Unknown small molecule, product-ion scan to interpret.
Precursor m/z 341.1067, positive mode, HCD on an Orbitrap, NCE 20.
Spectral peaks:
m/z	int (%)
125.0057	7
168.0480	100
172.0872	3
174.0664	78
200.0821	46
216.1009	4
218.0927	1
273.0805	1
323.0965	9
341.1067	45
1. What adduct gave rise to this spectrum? [M+H]+
2. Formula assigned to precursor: C17H17N4O2S+
3. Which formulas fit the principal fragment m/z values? 200.0821 C11H10N3O+, 174.0664 C9H8N3O+, 168.0480 C8H10NOS+
4. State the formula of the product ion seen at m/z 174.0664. C9H8N3O+
5. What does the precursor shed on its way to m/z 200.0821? C6H7NOS
6. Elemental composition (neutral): C17H16N4O2S
7. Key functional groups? amide; furan; thiophene; imidazole; pyrazole
8. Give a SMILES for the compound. c1c(-c2ccco2)nn2ccn(CCNC(=O)c3cc(C)cs3)c12
